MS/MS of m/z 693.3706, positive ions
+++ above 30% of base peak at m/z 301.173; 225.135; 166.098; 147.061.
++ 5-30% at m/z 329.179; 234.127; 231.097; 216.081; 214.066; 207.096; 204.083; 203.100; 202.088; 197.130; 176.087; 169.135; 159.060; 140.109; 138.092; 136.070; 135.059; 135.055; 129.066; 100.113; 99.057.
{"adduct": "[2M+H]+", "neutral_mass": "346.1805", "formula": "C18H23FN4O2", "rdbe": "9", "smiles": "CC(C)CCn1cc(C(=O)N2CC(O)CC2c2cccc(F)c2)nn1", "instrument": "Bruker timsTOF Pro 2", "collision_energy": "60 eV", "ccs": "258.8"}
